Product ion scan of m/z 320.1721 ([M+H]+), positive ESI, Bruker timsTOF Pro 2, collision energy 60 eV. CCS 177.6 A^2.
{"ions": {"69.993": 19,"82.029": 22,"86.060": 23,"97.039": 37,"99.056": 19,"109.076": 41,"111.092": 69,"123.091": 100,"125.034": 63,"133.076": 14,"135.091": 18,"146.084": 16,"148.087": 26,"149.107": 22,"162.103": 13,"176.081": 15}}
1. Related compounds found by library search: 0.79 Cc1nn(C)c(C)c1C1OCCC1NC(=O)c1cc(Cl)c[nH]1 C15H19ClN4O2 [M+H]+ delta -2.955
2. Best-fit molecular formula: C15H21N5O3
3. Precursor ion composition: C15H22N5O3+
4. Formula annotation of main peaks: 125.034 C5H5N2O2+; 123.091 C7H11N2+; 111.092 C6H11N2+; 109.076 C6H9N2+; 97.039 C4H5N2O+
5. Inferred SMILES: Cc1cc(NC(=O)NC2CCOC2c2c(C)nn(C)c2C)no1
6. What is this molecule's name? 3-(5-methyl-1,2-oxazol-3-yl)-1-[(2R,3S)-2-(1,3,5-trimethyl-1H-pyrazol-4-yl)oxolan-3-yl]urea
